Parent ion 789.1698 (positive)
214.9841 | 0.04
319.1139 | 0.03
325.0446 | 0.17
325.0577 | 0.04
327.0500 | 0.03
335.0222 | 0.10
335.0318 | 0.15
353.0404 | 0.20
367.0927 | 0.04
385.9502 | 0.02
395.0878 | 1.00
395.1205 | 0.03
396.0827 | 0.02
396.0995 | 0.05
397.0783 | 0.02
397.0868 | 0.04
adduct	[2M+H]+
neutral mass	394.0810
formula	C15H17F3N2O5S
precursor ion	C30H35F6N4O10S2+
instrument	Bruker timsTOF Pro 2
collision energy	stepped 20/40/60 eV
ccs	248.0
